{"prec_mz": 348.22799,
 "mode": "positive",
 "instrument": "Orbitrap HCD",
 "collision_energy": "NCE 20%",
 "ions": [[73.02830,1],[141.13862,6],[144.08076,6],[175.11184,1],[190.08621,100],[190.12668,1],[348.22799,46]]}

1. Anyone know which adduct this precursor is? [M+H]+
2. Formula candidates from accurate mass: C17H31F2N3S (+0.1 ppm), C19H29N3O3 (-0.5 ppm), C9H27F2N9O3 (+0.6 ppm), C13H30N7O2P (+2.5 ppm), C19H32ClF2N (+4.5 ppm); 10 CHNOPSFCl formulas within 5 ppm
3. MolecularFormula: C19H29N3O3
4. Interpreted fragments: 190.08621 C11H12NO2+; 144.08076 C10H10N+; 141.13862 C8H17N2+
5. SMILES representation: CC(C)(O)CN1CCN(C(=O)c2ccccc2N2CCOCC2)CC1
